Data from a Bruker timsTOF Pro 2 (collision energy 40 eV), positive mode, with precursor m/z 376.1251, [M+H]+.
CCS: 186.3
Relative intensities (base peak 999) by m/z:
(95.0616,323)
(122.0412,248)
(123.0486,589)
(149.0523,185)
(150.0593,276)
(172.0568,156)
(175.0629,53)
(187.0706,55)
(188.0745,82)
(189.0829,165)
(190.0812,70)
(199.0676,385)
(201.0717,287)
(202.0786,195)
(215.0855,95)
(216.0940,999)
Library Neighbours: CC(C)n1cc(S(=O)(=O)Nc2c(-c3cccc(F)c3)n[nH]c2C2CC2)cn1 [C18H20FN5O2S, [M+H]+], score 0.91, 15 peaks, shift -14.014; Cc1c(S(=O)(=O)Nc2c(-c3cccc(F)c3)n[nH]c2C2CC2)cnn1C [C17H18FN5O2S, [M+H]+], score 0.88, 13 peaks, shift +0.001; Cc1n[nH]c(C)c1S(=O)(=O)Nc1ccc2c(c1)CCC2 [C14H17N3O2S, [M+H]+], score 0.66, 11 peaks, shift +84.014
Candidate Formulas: C15H23FN3O3PS (-0.9 ppm), C12H21F3N3O5P (+1.9 ppm), C17H18FN5O2S (+3.5 ppm), C13H27Cl2N3O3S (+7.5 ppm); 108 CHNOPSFCl formulas within 10 ppm
Formula: C17H18FN5O2S
Smiles: CCn1cc(S(=O)(=O)Nc2c(-c3cccc(F)c3)n[nH]c2C2CC2)cn1
